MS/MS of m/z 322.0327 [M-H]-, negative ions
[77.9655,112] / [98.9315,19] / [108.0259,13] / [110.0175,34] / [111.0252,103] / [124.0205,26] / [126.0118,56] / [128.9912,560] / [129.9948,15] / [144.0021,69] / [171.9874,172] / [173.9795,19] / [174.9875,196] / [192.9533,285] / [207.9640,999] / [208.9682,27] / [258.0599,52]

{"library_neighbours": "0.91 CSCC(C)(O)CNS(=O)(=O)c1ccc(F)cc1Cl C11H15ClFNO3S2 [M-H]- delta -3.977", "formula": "C12H15ClFNO4S", "smiles": "CC(C)(C)C(NS(=O)(=O)c1ccc(F)cc1Cl)C(=O)O", "instrument": "Bruker timsTOF Pro 2", "collision_energy": "40 eV", "ccs": "163.5"}
